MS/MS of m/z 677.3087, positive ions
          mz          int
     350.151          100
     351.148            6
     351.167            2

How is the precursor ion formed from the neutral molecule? [2M+Na]+. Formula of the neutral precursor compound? C16H18FN7. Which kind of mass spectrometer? Bruker timsTOF Pro 2. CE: 20/40/60 eV combined.
